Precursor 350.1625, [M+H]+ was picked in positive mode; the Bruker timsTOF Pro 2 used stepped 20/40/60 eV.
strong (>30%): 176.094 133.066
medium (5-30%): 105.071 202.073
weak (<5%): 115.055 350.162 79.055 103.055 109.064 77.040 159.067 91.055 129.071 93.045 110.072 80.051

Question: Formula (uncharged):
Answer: C19H19N5O2
Question: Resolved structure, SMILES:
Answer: Cc1ccc(-n2nccc2NC(=O)CC2OCCc3ccccc32)nn1
